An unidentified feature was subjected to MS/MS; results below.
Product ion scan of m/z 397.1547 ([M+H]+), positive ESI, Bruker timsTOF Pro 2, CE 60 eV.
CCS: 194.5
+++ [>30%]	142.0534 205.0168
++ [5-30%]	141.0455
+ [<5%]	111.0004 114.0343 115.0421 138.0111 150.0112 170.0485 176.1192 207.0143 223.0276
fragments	205.0168 C10H6ClN2O+, 142.0534 C9H6N2+, 141.0455 C9H5N2+
formula	C20H21ClN6O
smiles	O=C(c1ccn(-c2ccccc2Cl)n1)N1CCCC(c2n[nH]c(C3CC3)n2)C1
